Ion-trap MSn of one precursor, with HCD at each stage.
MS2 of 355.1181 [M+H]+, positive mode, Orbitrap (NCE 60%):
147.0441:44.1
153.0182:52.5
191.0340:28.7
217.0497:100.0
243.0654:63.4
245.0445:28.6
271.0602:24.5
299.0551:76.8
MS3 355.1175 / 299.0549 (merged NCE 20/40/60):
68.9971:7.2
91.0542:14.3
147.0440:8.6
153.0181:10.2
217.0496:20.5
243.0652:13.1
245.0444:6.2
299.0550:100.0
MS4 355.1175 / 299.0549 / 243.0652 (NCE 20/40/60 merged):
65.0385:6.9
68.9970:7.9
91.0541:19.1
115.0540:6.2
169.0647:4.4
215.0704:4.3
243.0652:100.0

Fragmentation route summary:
C20H19O6+, minus C4H8 gives C16H11O6+, minus C2O2 gives C14H11O4+
formula	C20H18O6
np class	Shikimates and Phenylpropanoids > Isoflavonoids
smiles	CC(C)=CCc1c(O)ccc(-c2coc3cc(O)cc(O)c3c2=O)c1O
name	Licoisoflavone A
